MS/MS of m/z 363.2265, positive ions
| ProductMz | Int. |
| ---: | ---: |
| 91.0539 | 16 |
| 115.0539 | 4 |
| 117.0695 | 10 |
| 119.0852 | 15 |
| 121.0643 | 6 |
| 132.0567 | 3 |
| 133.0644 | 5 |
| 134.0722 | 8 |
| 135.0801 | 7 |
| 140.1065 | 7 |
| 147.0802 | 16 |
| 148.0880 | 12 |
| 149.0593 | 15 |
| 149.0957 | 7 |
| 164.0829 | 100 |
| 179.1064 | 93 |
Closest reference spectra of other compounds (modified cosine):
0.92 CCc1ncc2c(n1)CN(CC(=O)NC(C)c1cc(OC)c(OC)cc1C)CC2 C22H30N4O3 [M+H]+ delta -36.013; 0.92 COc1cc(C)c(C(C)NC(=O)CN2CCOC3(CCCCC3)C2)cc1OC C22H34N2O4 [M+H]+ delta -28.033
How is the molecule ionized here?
[M+H]+
Formula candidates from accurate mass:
C21H31FN2S (+0.1 ppm), C15H30F4N2O3 (-0.1 ppm), C20H30N2O4 (-3.7 ppm), C23H32ClF (+4.3 ppm); 15 CHNOPSFCl formulas within 5 ppm
Based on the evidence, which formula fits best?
C20H30N2O4
Connectivity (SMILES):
COc1cc(C)c(C(C)NC(=O)CN2CCOC3(CCC3)C2)cc1OC
Instrument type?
Orbitrap ID-X
Which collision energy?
NCE 60
